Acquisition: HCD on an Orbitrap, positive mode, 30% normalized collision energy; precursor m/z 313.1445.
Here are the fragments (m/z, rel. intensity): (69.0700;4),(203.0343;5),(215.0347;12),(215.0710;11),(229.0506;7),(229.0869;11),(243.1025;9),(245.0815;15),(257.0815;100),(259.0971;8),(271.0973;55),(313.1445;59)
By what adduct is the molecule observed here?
[M+H]+
Formula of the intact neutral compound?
C19H20O4
Predicted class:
Phenylpropanoids and polyketides > Coumarins and derivatives > Pyranocoumarins
Which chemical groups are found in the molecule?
phenol, benzene ring
Which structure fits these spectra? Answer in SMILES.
C=CC(C)(C)c1c2c(c(O)c3ccc(=O)oc13)C=CC(C)(C)O2
Name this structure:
nor-Dentatin
Which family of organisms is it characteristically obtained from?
Rutaceae
